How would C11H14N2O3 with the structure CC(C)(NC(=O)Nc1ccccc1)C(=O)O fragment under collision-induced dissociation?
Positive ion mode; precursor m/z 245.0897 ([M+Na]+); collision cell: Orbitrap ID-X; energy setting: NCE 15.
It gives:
Large (> 30 %): 126.0521 [C4H9NNaO2+]. Medium (5–30 %): 152.0315 [C5H7NNaO3+], 204.0654 [C11H10NO3+], 245.0897 [C11H14N2NaO3+].
